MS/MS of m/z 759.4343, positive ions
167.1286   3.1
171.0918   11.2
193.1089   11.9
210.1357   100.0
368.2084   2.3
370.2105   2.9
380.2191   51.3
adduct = [2M+H]+
formula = C20H25N7O
fragments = 380.2191 C20H26N7O+, 210.1357 C9H16N5O+, 193.1089 C9H13N4O+, 171.0918 C11H11N2+, 167.1286 C8H15N4+
rdbe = 12
smiles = CC(NC(=O)N1CCC(c2nncn2C)CC1)c1ccc(-n2cccn2)cc1
instrument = Bruker timsTOF Pro 2
collision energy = 40 eV
ccs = 255.4
